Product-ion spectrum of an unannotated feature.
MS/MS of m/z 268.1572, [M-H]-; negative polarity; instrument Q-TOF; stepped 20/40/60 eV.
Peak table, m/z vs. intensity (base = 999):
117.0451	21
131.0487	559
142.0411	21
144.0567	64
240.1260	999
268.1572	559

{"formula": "C15H19N5", "smiles": "CCn1c(NCc2cc(C)nn2C)nc2ccccc21"}
